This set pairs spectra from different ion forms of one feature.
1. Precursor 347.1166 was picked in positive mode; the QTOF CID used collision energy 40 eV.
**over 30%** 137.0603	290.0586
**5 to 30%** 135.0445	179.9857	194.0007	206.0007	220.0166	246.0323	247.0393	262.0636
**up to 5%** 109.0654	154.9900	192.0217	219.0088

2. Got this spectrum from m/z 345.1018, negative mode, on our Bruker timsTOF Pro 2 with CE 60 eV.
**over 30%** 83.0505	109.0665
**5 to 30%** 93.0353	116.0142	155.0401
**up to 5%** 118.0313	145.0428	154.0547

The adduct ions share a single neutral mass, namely 346.1093 from 347.1166 as [M+H]+; 346.1091 from 345.1018 as [M-H]-.
Give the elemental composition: C18H19ClN2O3. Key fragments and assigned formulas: from the [M-H]- precursor, 155.0401 C7H8ClN2-; 116.0142 C7H2NO-; 109.0665 C7H9O-; 93.0353 C6H5O-. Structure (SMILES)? CC(C)c1ccoc1C(=O)Nc1ccc(Cl)c(C(=O)NC2CC2)c1.
